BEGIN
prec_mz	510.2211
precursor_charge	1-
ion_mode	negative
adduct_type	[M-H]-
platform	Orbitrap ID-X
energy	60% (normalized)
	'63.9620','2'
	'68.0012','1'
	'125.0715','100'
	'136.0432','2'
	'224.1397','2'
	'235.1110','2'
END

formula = C23H37N5O4S2
fragments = 125.0715 C6H9N2O-
rdbe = 8
name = Litronesib
smiles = CCNCCS(=O)(=O)NCC1(c2ccccc2)SC(NC(=O)C(C)(C)C)=NN1C(=O)C(C)(C)C
